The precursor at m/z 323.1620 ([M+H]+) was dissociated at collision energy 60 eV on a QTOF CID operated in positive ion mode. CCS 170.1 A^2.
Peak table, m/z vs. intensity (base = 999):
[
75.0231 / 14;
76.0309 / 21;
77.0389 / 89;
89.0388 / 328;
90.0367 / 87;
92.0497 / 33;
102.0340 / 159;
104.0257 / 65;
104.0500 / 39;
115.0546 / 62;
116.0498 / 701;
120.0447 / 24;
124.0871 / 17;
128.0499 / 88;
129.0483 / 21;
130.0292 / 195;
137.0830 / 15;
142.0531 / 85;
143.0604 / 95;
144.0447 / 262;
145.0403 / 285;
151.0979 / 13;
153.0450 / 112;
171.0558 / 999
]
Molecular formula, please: C17H18N6O. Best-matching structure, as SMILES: CCc1nnc2n1CCN(C(=O)c1ccccc1-n1cccn1)C2. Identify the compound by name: 1-(2-{3-ethyl-5H,6H,7H,8H-[1,2,4]triazolo[4,3-a]pyrazine-7-carbonyl}phenyl)-1H-pyrazole.
